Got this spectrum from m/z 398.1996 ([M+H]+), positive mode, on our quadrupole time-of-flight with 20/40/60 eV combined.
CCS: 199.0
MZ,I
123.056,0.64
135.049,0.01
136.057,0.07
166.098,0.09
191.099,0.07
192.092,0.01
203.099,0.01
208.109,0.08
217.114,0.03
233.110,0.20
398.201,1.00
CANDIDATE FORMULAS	C15H30Cl2FN7 (-0.1 ppm), C21H24FN5O2 (+2.3 ppm), C24H23N5O (+5.2 ppm), C16H24F5N5O (+5.6 ppm); 67 CHNOPSFCl formulas within 10 ppm
FORMULA	C21H24FN5O2
GROUPS	amide, benzene ring, morpholine, pyrazole, aryl fluoride
SMILES	Cc1cc(C(=O)N2CCOCC2c2c(C)nn(-c3ccccc3F)c2C)n(C)n1
